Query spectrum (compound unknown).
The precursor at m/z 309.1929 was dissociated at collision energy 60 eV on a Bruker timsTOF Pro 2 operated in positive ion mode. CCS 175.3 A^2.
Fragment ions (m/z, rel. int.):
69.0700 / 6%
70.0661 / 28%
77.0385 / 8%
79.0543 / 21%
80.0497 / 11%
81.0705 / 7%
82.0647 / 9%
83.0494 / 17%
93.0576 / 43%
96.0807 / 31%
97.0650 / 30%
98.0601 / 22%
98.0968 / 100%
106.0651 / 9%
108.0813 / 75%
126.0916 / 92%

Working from [M+H]+: M = 309.1929 - 1.0073 = 308.1856 Da.
Candidates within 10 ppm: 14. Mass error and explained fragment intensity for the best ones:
C15H24N4O3 +2.5 ppm, 100%
C13H26F2N4S +3.2 ppm, 97%
C13H21FN8 -5.5 ppm, 100%
C15H24N4O3 or C13H21FN8? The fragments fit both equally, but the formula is C15H24N4O3 (+2.5 ppm, RDBE 6).
Given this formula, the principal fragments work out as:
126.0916 C7H12NO+, loss of C8H13N3O2
108.0813 C7H10N+, loss of C8H15N3O3
98.0968 C6H12N+, loss of C9H13N3O3
97.0650 C6H9O+, loss of C9H16N4O2
96.0807 C6H10N+, loss of C9H15N3O3
93.0576 C6H7N+, loss of C9H18N3O3
70.0661 C4H8N+, loss of C11H17N3O3
Fragment-to-structure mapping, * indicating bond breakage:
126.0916 *CN1CCC(C(*)O)CC1
98.0968 *CN1CCC(*)CC1
96.0807 *CN1CCC(*)CC1
Final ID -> CCc1nc(CN2CCC(C(O)C(=O)NC3CC3)CC2)no1 | C15H24N4O3
